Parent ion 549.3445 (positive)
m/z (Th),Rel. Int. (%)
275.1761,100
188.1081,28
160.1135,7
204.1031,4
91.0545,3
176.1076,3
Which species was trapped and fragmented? [2M+H]+. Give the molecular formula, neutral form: C16H22N2O2. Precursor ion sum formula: C32H45N4O4+. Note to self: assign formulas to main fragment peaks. 275.1761 C16H23N2O2+; 188.1081 C12H14NO+; 160.1135 C11H14N+. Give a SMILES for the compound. CC(C)C(=O)NCc1ccc(C(=O)N2CCCC2)cc1. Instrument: Bruker timsTOF Pro 2. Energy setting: stepped 20/40/60 eV. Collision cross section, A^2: 228.8.
